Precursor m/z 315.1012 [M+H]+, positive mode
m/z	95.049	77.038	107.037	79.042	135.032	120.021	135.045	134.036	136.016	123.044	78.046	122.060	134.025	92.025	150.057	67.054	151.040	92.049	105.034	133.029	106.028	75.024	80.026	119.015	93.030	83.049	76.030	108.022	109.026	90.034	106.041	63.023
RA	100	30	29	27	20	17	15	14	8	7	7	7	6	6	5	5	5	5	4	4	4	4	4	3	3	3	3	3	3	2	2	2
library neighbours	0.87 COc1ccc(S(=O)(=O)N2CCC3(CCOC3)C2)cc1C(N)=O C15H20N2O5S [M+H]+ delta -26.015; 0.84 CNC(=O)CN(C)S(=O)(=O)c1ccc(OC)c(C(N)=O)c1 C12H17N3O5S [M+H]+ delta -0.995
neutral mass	314.0936
candidate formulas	C11H12F2N6O3 (+0.1 ppm), C13H18N2O5S (+0.9 ppm), C21H14O3 (-1.2 ppm), C8H13F3N6O4 (-3.5 ppm), C14H20ClN2O2P (-3.7 ppm); 63 CHNOPSFCl formulas within 10 ppm
formula	C13H18N2O5S
fragments	135.045 C8H7O2+, 135.032 C7H5NO2+, 120.021 C7H4O2+, 107.037 C6H5NO+, 77.038 C6H5+
diagnostic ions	135.045 = methylenedioxybenzyl or methoxybenzoyl; 77.038 = phenyl
smiles	COc1ccc(S(=O)(=O)NCC2CCOC2)cc1C(N)=O
instrument	Bruker timsTOF Pro 2
collision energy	60 eV
ccs	165.9
